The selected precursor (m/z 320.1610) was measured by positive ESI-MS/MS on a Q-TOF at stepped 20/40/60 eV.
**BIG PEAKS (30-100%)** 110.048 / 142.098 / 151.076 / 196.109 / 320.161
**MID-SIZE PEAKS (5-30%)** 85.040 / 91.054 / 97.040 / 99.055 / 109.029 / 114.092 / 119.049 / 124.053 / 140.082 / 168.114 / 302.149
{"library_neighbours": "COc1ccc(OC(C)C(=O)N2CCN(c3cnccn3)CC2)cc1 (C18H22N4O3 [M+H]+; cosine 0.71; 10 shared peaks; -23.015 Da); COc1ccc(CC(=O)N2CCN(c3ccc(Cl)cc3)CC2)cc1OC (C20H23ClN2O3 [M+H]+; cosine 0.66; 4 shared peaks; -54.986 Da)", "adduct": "[M+H]+", "candidate_formulas": "C16H21N3O4 (+1.6 ppm), C14H23F2N3OS (+2.3 ppm), C14H18FN7O (-6.2 ppm), C16H21F4NO (-6.9 ppm); 30 CHNOPSFCl formulas within 10 ppm", "formula": "C16H21N3O4", "rdbe": "8", "smiles": "COc1ccc(OC(C)C(=O)N2CCN3C(=O)NCC3C2)cc1"}
